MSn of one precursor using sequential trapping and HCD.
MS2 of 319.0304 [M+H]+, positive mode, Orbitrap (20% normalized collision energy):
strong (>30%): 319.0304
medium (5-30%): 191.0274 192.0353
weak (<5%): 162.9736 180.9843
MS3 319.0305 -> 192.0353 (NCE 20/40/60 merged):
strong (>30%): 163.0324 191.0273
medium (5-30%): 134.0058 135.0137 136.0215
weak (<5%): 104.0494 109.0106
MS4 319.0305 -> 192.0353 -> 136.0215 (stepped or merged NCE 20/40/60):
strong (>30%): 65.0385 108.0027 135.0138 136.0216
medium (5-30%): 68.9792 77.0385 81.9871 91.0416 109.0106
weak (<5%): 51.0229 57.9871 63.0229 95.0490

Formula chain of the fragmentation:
C15H12ClN2O2S+ -(C6H4ClO)-> C9H8N2OS+ -(C2H2NO)-> C7H6NS+
FORMULA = C15H11ClN2O2S
SMILES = c1c(NC(=O)COc2ccc(Cl)cc2)ccc2ncsc12
